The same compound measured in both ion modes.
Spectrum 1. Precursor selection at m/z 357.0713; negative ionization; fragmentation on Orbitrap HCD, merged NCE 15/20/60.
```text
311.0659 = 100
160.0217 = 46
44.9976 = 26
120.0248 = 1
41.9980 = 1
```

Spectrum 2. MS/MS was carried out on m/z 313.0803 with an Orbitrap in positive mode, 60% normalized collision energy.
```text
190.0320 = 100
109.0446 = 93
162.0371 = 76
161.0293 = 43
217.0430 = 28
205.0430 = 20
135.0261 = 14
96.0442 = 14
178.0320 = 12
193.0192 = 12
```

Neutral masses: 312.0731 from 357.0713 as [M+HCOO]-; 312.0730 from 313.0803 as [M+H]+.
1. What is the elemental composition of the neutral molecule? C17H13FN2OS
2. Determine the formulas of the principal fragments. from the [M+HCOO]- precursor, 311.0659 C17H12FN2OS-
3. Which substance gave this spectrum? N-[(4-FLUOROPHENYL)METHYL]-6-(THIOPHEN-3-YL)PYRIDINE-3-CARBOXAMIDE
4. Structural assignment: C(NC(=O)c1ccc(-c2ccsc2)nc1)c1ccc(F)cc1
